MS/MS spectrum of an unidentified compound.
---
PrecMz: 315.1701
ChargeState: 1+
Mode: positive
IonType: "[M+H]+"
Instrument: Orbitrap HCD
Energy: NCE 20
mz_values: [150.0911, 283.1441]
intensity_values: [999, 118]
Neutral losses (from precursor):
CH4O (methanol) to 283.1441
Candidate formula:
C18H22N2O3
Structure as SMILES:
N(C(=O)NCC(OC)c1ccccc1OC)c1cccc(C)c1
